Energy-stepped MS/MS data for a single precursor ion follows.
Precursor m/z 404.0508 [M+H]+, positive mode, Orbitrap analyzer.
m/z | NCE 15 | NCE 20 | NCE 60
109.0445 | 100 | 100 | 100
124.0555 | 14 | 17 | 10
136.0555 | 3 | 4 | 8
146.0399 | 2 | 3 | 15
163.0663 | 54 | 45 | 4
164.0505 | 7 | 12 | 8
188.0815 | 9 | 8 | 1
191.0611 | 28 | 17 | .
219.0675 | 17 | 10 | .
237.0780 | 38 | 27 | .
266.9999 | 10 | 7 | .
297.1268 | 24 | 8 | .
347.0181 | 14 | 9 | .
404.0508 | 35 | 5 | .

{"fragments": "219.0675 C10H8FN4O+, 109.0445 C7H6F+", "formula": "C17H15BrFN5O", "smiles": "Cc1ccc(NC(=O)c2nnn(Cc3ccc(F)cc3)c2N)c(Br)c1"}
